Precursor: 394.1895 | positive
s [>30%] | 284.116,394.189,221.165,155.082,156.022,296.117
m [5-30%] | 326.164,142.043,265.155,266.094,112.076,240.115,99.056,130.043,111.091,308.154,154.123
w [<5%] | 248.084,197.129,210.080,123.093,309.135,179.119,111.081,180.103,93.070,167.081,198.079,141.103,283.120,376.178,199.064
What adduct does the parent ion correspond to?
[M+H]+
Anyone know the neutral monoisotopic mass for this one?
393.1819
Formulas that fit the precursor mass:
C20H28ClN3O3 (+0.8 ppm), C13H30F3N5OS2 (-5.5 ppm), C16H23F4N5O2 (+8.7 ppm); 83 CHNOPSFCl formulas within 10 ppm
Neutral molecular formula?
C20H28ClN3O3
Double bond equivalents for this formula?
8
Assigned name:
10-(4-chloro-1-ethyl-1H-pyrrole-2-carbonyl)-7-cyclopropanecarbonyl-3-oxa-7,10-diazaspiro[5.6]dodecane
Propose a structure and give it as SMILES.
C1CC1C(=O)N1CCN(C(=O)c2cc(Cl)cn2CC)CCC12CCOCC2
MS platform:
Bruker timsTOF Pro 2
Collision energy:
20 eV
CCS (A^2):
189.0
